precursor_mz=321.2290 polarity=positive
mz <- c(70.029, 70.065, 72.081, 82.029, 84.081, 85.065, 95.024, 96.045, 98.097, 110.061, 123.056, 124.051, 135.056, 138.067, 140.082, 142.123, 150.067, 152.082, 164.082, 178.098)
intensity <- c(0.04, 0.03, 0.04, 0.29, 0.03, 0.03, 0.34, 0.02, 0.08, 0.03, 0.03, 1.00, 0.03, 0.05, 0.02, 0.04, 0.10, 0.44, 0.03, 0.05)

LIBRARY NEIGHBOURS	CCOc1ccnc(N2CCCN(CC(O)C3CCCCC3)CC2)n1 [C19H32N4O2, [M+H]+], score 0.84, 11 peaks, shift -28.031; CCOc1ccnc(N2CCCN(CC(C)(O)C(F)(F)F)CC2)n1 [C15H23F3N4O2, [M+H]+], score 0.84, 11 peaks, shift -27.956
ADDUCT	[M+H]+
FORMULA	C17H28N4O2
FRAGMENTS	178.098 C9H12N3O+, 152.082 C7H10N3O+, 150.067 C7H8N3O+, 138.067 C6H8N3O+, 124.051 C5H6N3O+, 98.097 C6H12N+, 95.024 C4H3N2O+, 82.029 C4H4NO+
GROUPS	tertiary amine, pyrimidine
SMILES	CC(C)Oc1ccnc(N2CCCN(CC3CCCO3)CC2)n1
INSTRUMENT	Bruker timsTOF Pro 2
COLLISION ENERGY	60 eV
CCS	175.7
